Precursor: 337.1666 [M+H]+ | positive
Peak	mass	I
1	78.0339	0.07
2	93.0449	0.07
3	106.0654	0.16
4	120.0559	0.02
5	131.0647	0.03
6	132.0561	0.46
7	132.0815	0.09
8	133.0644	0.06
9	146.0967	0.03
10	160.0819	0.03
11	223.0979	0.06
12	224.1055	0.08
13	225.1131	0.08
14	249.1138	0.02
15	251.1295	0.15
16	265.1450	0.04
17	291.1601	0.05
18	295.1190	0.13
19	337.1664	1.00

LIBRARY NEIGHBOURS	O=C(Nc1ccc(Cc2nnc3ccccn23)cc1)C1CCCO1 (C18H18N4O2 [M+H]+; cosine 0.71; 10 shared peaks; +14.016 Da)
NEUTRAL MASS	336.1586
CANDIDATE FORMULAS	C13H26Cl2N6 (-0.8 ppm), C19H20N4O2 (+2.1 ppm), C16H24N4O2S (-8.0 ppm); 44 CHNOPSFCl formulas within 10 ppm
FORMULA	C19H20N4O2
FRAGMENTS	295.1190 C16H15N4O2+; 251.1295 C15H15N4+; 132.0815 C9H10N+; 132.0561 C7H6N3+; 106.0654 C7H8N+
GROUPS	amide; benzene ring; pyridine
SMILES	C=CCOC(C)C(=O)Nc1ccc(Cc2nnc3ccccn23)cc1
INSTRUMENT	Bruker timsTOF Pro 2
COLLISION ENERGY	20/40/60 eV combined
CCS	191.3
